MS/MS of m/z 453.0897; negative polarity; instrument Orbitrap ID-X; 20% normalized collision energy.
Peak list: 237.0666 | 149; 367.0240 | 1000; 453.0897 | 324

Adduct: [M+Cl]-
Neutral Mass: 418.1208
Formula: C20H20ClFN4O3
Groups: amide, lactam, aniline nitrogen, benzene ring, aryl fluoride, aryl chloride
Smiles: N(CC(=O)NC)C(=O)c1cccc(NC2CCN(c3ccc(Cl)c(F)c3)C2=O)c1
